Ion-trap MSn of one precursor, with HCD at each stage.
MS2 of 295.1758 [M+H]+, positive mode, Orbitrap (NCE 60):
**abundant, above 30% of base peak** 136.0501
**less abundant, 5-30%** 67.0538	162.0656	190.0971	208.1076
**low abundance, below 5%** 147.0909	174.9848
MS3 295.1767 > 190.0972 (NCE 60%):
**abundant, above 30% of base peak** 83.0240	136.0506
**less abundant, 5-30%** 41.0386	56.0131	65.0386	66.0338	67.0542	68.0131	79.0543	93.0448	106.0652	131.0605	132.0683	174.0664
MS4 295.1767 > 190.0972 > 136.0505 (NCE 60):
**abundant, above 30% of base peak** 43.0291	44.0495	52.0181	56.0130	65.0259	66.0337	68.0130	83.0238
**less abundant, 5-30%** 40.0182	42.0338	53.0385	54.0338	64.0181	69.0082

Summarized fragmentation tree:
C14H23N4O3+ -(C4H11NO2)-> C10H12N3O+ -(C4H6)-> C6H6N3O+
Formula: C14H22N4O3
Smiles: Cn1nc(C2CCCOC2)cc1NC(=O)N1CCCCO1
